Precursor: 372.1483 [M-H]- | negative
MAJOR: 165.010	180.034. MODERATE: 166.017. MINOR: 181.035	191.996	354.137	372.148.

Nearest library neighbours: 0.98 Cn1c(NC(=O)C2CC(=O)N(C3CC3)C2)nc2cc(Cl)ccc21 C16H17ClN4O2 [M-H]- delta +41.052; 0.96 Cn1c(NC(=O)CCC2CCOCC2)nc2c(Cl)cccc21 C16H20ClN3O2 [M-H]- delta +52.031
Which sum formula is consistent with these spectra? C20H24ClN3O2
Proposed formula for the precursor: C20H23ClN3O2-
What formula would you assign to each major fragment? 191.996 C8H3ClN3O-, 180.034 C8H7ClN3-
Precursor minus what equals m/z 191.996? C12H20O
Exam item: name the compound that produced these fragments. N-(5-chloro-1-methyl-1H-1,3-benzodiazol-2-yl)-2-(3-hydroxyadamantan-1-yl)acetamide
2D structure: Cn1c(NC(=O)CC23CC4CC(CC(O)(C4)C2)C3)nc2cc(Cl)ccc21
Instrument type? Bruker timsTOF Pro 2
Energy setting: 60 eV
CCS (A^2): 194.8
